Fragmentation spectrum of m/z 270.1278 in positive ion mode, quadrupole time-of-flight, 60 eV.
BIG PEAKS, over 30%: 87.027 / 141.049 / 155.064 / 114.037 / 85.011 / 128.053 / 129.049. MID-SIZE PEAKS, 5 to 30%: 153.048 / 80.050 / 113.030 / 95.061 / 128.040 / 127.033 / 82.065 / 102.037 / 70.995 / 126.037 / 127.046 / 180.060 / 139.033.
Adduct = [M+H]+
Formula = C12H19N3O2S
Groups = ester, methoxy, tertiary amine, aniline nitrogen, piperazine, thiazole
Smiles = c1(N2CCN(CC(=O)OC)CC2)nc(C)c(C)s1
